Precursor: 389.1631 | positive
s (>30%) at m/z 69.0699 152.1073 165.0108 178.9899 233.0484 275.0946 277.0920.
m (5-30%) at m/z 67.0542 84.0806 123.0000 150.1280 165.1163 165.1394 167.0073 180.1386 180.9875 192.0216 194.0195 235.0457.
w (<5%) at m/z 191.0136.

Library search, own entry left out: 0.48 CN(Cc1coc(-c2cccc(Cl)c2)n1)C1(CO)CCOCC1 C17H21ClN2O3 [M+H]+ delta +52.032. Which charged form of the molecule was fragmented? [M+H]+. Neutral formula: C21H25ClN2O3. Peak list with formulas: 275.0946 C15H16ClN2O+; 178.9899 C9H4ClO2+; 152.1073 C9H14NO+. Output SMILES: CN(CC1CCCN1C(=O)C1(C)CCC1)C(=O)c1cc2cccc(Cl)c2o1. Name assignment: 7-chloro-N-methyl-N-{[1-(1-methylcyclobutanecarbonyl)pyrrolidin-2-yl]methyl}-1-benzofuran-2-carboxamide. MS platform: Bruker timsTOF Pro 2. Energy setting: 60 eV. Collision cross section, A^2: 196.9.
